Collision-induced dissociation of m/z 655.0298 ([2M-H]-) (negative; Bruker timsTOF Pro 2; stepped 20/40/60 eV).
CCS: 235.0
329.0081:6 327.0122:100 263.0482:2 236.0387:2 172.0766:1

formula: C12H12N2O5S2
smiles: NS(=O)(=O)c1ccc(Oc2ccc(S(N)(=O)=O)cc2)cc1
